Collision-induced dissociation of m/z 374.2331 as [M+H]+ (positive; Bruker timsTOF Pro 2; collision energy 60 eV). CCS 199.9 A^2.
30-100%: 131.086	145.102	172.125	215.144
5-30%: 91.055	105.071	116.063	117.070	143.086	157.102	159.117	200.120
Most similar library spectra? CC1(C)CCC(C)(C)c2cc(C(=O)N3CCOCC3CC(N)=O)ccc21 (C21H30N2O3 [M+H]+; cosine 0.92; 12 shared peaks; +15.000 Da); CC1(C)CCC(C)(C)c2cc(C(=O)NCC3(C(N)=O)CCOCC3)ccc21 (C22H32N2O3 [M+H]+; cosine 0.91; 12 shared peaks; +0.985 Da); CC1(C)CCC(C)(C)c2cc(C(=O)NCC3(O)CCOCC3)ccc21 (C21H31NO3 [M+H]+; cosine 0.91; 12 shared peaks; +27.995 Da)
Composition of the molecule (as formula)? C22H31NO4
2D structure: CC1(C)CCC(C)(C)c2cc(C(=O)NCC3(C(=O)O)CCOCC3)ccc21
Identify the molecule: 4-{[(5,5,8,8-tetramethyl-5,6,7,8-tetrahydronaphthalen-2-yl)formamido]methyl}oxane-4-carboxylic acid
